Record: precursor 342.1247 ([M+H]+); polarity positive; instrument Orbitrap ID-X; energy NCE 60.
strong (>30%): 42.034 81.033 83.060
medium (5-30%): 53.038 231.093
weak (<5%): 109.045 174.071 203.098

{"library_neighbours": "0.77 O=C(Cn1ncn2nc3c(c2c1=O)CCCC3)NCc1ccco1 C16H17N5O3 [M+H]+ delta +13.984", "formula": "C18H16FN3O3", "fragments": "231.093 C13H12FN2O+, 109.045 C7H6F+, 83.060 C4H7N2+, 81.033 C5H5O+, 53.038 C4H5+, 42.034 C2H4N+", "smiles": "CN1C(=O)NC(c2ccc(F)cc2)C2=C1CN(Cc1ccco1)C2=O"}
